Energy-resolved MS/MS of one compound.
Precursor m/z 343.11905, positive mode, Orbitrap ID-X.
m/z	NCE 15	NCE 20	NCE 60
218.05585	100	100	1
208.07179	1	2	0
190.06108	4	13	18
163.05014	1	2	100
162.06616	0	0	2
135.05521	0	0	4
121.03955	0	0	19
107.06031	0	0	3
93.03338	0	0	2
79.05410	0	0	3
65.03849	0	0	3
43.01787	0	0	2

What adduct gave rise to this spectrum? [M+H]+
Write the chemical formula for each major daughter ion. 218.05585 C10H8N3O3+; 190.06108 C9H8N3O2+; 121.03955 C6H5N2O+
Which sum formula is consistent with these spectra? C17H15FN4O3
Inferred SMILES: Cc1ccc(F)c(NC(=O)Cn2cc(-c3nnc(C)o3)ccc2=O)c1
Identify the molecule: N-(2-FLUORO-5-METHYLPHENYL)-2-[5-(5-METHYL-1,3,4-OXADIAZOL-2-YL)-2-OXO-1,2-DIHYDROPYRIDIN-1-YL]ACETAMIDE
